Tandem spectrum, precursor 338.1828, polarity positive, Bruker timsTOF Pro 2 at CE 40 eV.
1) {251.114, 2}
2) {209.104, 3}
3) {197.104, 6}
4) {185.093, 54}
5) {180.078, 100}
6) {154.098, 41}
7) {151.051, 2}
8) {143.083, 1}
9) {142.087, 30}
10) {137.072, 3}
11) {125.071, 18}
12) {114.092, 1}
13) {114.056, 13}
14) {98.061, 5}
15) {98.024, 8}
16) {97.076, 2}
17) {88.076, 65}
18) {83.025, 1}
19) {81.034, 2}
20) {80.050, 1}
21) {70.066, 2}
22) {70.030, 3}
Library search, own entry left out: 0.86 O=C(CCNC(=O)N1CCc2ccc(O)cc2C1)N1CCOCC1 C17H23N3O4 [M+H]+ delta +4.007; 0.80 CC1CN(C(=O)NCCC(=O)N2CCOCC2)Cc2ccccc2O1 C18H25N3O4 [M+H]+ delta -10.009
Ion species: [M+H]+
Formulas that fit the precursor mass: C15H29ClFN3S (+0.1 ppm), C15H23N5O4 (+1.5 ppm), C15H31NO3S2 (+2.9 ppm), C13H28FN5S2 (-4.4 ppm); 27 CHNOPSFCl formulas within 10 ppm
Elemental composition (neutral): C15H23N5O4
Key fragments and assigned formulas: 185.093 C8H13N2O3+; 180.078 C8H10N3O2+; 154.098 C7H12N3O+; 142.087 C7H12NO2+; 125.071 C6H9N2O+; 114.056 C5H8NO2+; 98.024 C4H4NO2+; 88.076 C4H10NO+
Can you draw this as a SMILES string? Cc1noc(C2CCN(C(=O)NCCC(=O)N3CCOCC3)C2)n1
